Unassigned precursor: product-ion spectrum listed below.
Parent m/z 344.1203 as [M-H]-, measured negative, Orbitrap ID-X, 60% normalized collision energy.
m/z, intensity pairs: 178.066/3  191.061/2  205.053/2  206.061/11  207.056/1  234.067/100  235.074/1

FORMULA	C21H16FN3O
SMILES	Fc1ccc(COc2cccc(-c3[nH]ncc3-c3ccncc3)c2)cc1
NAME	LolCDE-IN-1
